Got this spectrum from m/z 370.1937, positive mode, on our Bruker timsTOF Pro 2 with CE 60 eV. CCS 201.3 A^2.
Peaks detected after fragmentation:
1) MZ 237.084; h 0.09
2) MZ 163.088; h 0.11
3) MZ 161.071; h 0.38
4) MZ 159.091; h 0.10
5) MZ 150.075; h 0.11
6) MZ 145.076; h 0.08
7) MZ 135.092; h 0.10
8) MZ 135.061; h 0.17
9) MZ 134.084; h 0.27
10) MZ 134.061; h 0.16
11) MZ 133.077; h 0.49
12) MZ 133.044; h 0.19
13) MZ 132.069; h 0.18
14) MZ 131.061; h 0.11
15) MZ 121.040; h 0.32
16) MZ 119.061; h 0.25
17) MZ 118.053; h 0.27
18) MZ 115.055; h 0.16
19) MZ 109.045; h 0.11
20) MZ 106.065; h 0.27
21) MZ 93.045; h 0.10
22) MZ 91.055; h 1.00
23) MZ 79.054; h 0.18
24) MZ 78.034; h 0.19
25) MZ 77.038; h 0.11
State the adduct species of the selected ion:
[M+H]+
For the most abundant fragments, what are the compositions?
161.071 C9H9N2O+, 134.084 C8H10N2+, 121.040 C6H5N2O+, 119.061 C7H7N2+, 118.053 C7H6N2+
To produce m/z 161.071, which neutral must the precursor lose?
C12H16FNO
Elemental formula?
C21H24FN3O2
rdbe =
11
Anyone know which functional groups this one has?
amide; aniline nitrogen; benzene ring; pyridine; morpholine; aryl fluoride
Molecular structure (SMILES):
CC1CN(c2ccc(C(=O)NC3(c4cccc(F)c4)CC3)cn2)CC(C)O1
